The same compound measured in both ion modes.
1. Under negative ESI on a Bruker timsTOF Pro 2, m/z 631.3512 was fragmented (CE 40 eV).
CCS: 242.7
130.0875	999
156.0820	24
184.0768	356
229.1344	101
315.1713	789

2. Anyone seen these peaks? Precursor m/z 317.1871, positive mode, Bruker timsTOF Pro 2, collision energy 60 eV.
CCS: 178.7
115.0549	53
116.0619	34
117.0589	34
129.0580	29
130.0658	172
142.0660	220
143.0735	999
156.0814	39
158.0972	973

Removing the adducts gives 316.1792 from 631.3512 as [2M-H]-, 316.1798 from 317.1871 as [M+H]+.
Q: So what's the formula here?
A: C18H24N2O3
Q: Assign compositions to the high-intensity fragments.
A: from the [M+H]+ precursor, 158.0972 C11H12N+, 143.0735 C10H9N+, 142.0660 C10H8N+, 130.0658 C9H8N+, 115.0549 C9H7+
Q: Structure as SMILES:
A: CCc1cccc2c(CC(=O)N(CC)CC(C)C(=O)O)c[nH]c12
